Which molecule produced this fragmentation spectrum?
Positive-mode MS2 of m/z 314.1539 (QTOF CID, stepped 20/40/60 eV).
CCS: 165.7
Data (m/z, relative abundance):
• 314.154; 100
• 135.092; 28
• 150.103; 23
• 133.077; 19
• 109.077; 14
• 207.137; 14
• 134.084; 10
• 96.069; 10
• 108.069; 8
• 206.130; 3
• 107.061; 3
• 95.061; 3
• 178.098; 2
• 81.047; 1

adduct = [M+H]+
formula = C14H23N3O3S
smiles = CCCS(=O)(=O)C(C)C(=O)NC1CCc2nc(C)cn2C1
